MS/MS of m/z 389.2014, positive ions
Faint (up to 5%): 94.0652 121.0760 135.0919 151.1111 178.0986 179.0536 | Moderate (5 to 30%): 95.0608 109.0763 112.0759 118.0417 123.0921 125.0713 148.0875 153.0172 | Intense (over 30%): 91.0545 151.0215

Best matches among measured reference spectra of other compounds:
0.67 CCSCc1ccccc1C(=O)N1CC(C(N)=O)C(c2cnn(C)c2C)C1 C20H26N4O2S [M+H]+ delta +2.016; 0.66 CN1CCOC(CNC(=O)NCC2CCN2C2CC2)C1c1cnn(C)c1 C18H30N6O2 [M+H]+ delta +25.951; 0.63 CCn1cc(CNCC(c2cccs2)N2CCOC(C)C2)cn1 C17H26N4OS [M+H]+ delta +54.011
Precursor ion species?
[M+H]+
Candidate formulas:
C18H35Cl2FO3 (-1.6 ppm), C20H28N4O2S (+2.1 ppm), C14H30F2N4O4S (-3.8 ppm), C13H33N4O5PS (+8.2 ppm), C19H27F3N2O3 (-8.4 ppm); 85 CHNOPSFCl formulas within 10 ppm
Top-ranked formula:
C20H28N4O2S
Formula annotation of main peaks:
151.0215 C8H7OS+, 109.0763 C6H9N2+, 91.0545 C7H7+
Which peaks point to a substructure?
91.0545 = benzyl/tropylium
What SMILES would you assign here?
CCSCc1ccccc1C(=O)NCC1OCCN(C)C1c1cnn(C)c1
MS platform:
Bruker timsTOF Pro 2
Energy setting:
60 eV
CCS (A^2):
191.7
